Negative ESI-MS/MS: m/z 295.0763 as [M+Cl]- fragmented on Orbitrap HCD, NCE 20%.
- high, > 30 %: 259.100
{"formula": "C13H13FN4O", "smiles": "O=C(NCc1ncn[nH]1)C1CC1c1ccc(F)cc1", "name": "(1R,2R)-2-(4-fluorophenyl)-N-[(4H-1,2,4-triazol-3-yl)methyl]cyclopropane-1-carboxamide"}
